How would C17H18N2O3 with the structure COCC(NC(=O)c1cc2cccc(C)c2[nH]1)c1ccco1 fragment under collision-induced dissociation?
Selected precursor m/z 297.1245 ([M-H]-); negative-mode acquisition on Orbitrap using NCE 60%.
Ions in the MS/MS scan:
41.998 [7%] [CNO-] 108.045 [6%] [C6H6NO-] 129.058 [4%] [C9H7N-] 130.066 [100%] [C9H8N-] 154.066 [3%] 155.061 [3%] [C10H7N2-] 172.076 [4%] [C11H10NO-]
